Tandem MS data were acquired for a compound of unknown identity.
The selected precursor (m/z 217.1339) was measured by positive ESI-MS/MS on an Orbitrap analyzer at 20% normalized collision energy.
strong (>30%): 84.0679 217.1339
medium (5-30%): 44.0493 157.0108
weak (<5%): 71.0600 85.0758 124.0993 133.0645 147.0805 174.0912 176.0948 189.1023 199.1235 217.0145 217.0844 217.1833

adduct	[M+H]+
fragments	85.0758 C4H9N2+, 84.0679 C4H8N2+, 44.0493 C2H6N+
formula	C13H16N2O
rdbe	7
groups	benzene ring
name	cirazoline
smiles	c1(C2CC2)ccccc1OCC1=NCCN1
